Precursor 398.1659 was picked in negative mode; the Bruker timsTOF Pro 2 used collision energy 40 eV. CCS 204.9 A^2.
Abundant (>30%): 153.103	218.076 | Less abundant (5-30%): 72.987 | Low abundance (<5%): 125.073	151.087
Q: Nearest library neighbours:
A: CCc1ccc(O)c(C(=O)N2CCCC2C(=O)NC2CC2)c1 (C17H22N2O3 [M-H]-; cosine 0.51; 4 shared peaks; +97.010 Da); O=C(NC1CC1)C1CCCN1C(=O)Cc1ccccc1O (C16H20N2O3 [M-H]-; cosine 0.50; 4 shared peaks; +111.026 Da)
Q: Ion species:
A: [M-H]-
Q: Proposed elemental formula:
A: C20H25N5O2S
Q: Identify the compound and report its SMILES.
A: n1nc(NC(=O)N2CCCC2C(=O)NC2CC2)sc1C(C)(C)c1ccccc1
